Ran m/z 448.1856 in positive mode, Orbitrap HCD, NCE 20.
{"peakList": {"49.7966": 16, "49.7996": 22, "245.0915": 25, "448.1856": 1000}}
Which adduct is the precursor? [M+H]+
Identify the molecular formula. C25H25N3O5
double_bond_equivalents: 15
Structural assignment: COc1ccc(OC)c(-c2cc(C(=O)N3CCC4(CC3)OC(=O)c3ccccc34)n(C)n2)c1
